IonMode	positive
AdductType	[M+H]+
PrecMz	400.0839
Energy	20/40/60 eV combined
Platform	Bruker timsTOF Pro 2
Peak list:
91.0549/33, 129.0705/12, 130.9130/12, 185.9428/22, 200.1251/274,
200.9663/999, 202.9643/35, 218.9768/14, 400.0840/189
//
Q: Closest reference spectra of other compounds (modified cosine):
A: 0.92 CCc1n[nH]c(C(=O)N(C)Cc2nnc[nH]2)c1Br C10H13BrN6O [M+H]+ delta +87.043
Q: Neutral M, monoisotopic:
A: 399.0758
Q: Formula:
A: C17H20BrF2N3O
Q: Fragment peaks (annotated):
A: 200.9663 C6H6BrN2O+, 200.1251 C11H16F2N+
Q: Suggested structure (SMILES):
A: CCc1n[nH]c(C(=O)N(C)C(CCc2ccccc2)C(F)F)c1Br
